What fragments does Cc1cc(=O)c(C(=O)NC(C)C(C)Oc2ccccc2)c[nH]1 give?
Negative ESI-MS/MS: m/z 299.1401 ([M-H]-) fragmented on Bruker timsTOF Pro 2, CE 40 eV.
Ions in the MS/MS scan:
93.0352  100
108.0457  5
133.0411  5
134.0626  5
161.0726  5
205.0980  4
